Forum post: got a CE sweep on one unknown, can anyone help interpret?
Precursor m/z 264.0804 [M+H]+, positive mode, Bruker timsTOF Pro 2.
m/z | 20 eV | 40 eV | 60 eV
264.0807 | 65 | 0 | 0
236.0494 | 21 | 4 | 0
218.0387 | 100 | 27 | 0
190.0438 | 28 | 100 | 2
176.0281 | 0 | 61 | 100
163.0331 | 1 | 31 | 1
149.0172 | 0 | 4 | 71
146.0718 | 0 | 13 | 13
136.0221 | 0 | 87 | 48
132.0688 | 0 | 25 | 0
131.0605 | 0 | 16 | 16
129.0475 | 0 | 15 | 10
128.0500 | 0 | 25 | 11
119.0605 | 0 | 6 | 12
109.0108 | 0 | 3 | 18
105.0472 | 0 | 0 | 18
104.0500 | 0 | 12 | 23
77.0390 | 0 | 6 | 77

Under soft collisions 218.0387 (C10H8N3OS+) leads; under hard collisions 176.0281 (C8H6N3S+) leads.
Q: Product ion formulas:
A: 236.0494 C10H10N3O2S+, 218.0387 C10H8N3OS+, 190.0438 C9H8N3S+, 176.0281 C8H6N3S+, 146.0718 C8H8N3+, 77.0390 C6H5+
Q: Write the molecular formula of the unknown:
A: C12H13N3O2S
Q: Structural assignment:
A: CCOC(=O)CSc1ncn(-c2ccccc2)n1
